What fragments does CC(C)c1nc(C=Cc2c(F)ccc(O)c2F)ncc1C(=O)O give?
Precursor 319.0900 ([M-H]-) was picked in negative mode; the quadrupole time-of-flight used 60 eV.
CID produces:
m/z:
89.0036, 109.0097, 112.0184, 126.0341, 132.0254, 134.0413, 135.0257, 138.0345, 160.0209, 162.0355, 166.0308, 173.0289, 178.0534, 179.0614, 180.0265, 186.0362, 187.0323, 201.0472, 207.0564, 227.0622
Int.:
49, 55, 9, 11, 18, 10, 11, 26, 66, 17, 9, 100, 12, 17, 14, 24, 12, 13, 9, 16
CCS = 181.9
